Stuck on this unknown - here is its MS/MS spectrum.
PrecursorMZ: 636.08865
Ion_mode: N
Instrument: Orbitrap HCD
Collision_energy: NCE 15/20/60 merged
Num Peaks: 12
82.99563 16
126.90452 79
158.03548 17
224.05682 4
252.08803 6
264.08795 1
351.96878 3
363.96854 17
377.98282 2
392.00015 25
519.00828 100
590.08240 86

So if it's [M+HCOO]-, the molecule itself is 636.08865 - 44.9982 = 591.0904 Da.
Allowing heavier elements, C23H26IN7O2S fits at -1.5 ppm (RDBE 14).
Peak-by-peak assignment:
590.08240 C23H25IN7O2S-, loss of formic acid from the adduct (CH2O2)
126.90452 I-, loss of C24H27N7O4S; iodide
82.99563 C4H3S-, loss of C20H24IN7O4
ID: O=C(NCCCNc1nc(Nc2cccc(NC(=O)N3CCCC3)c2)ncc1I)c1cccs1  FORMULA: C23H26IN7O2S
